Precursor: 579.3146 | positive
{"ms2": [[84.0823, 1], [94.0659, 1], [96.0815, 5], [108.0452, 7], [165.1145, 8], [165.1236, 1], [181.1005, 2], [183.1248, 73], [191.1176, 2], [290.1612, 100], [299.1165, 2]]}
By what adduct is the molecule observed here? [2M+H]+. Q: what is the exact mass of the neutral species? 289.1539. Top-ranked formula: C14H19N5O2. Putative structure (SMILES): Cc1cc[nH]c1C(=O)N1CCCC(O)(Cn2ccnn2)C1. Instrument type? Bruker timsTOF Pro 2. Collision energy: stepped 20/40/60 eV. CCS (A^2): 222.6.
